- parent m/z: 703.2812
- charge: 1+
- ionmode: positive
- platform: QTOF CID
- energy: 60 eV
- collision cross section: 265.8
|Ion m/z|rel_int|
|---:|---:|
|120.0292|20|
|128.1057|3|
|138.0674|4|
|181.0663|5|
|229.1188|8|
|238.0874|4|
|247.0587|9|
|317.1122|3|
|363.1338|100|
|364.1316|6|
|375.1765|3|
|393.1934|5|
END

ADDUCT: [2M+Na]+
FORMULA: C14H18F2N6O2
GROUPS: amide
SMILES: Cc1nc(Cn2cc(C(=O)NCC3CCC(F)(F)CC3)nn2)no1
